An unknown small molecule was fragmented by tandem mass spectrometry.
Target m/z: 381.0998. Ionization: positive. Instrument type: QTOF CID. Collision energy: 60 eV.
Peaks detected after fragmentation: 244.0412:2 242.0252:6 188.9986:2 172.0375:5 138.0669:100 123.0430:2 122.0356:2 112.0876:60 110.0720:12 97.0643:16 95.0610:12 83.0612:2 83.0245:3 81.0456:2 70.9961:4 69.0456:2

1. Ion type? [M+H]+
2. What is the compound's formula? C17H15F3N4OS
3. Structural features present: amide, benzene ring, pyrazole, thiazole, trifluoromethyl
4. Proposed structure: Cc1cc(NC(=O)Cc2csc(-c3ccc(C(F)(F)F)cc3)n2)n(C)n1
